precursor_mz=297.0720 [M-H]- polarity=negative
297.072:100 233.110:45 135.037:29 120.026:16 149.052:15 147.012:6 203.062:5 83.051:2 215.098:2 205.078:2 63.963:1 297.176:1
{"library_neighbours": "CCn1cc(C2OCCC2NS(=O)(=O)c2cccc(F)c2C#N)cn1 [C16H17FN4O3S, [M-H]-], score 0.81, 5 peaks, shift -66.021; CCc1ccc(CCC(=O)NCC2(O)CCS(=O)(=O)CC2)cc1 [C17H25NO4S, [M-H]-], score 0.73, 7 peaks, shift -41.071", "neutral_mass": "298.0787", "formula": "C13H15FN2O3S", "smiles": "c1ccc(NCC2(O)CCS(=O)(=O)CC2)c(C#N)c1F", "instrument": "Bruker timsTOF Pro 2", "collision_energy": "20 eV", "ccs": "164.6"}
